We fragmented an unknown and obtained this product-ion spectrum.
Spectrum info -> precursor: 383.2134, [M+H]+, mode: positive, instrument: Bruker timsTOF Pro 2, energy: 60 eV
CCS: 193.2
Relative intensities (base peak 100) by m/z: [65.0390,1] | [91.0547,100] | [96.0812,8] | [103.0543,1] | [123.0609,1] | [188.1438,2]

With [M+H]+ as the ion type, we get M = 383.2134 - 1.0073 = 382.2061.
Taking C23H27FN2O2 from the 57 candidates at 10 ppm (+1.2 ppm error, RDBE 11).
Consistent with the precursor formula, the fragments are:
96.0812 C6H10N+, loss of C17H18FNO2
91.0547 C7H7+, loss of C16H21FN2O2; benzyl/tropylium
The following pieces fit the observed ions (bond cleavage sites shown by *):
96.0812 *N1CCC(*)(C)CC1
91.0547 *Cc1ccccc1
Final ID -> c1cccc(CN2CCC(C)(C(=O)NC3COc4ccc(F)cc4C3)CC2)c1 | C23H27FN2O2
